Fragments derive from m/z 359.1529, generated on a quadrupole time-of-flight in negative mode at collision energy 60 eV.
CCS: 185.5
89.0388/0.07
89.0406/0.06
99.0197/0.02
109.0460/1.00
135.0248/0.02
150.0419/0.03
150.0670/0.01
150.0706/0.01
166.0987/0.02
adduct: [M-H]-
formula: C18H21FN4O3
precursor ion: C18H20FN4O3-
fragments: 109.0460 C7H6F-; 89.0388 C7H5-
smiles: Cc1noc(C2CCN(C(=O)CNC(=O)Cc3cccc(F)c3)CC2)n1
name: 2-(3-fluorophenyl)-N-{2-[4-(3-methyl-1,2,4-oxadiazol-5-yl)piperidin-1-yl]-2-oxoethyl}acetamide
